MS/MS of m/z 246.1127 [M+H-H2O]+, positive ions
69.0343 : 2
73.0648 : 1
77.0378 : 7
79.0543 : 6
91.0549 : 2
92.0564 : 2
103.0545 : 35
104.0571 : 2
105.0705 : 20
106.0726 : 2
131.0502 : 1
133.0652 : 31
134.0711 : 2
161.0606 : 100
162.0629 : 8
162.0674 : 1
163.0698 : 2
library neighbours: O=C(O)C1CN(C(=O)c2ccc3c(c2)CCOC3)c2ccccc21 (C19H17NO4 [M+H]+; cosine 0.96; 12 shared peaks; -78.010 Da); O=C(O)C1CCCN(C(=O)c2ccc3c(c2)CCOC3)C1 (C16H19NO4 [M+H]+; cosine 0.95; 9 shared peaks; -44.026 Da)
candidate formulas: C14H17NO4 (+0.9 ppm), C12H19F2NOS (+1.7 ppm), C12H22FNS2 (-6.8 ppm), C5H16F3N7S (+7.6 ppm); 14 CHNOPSFCl formulas within 10 ppm
formula: C14H17NO4
diagnostic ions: 77.0378 = phenyl
groups: carboxylic acid, amide, benzene ring
smiles: CC(CNC(=O)c1ccc2c(c1)CCOC2)C(=O)O
instrument: Bruker timsTOF Pro 2
collision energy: 40 eV
ccs: 157.4
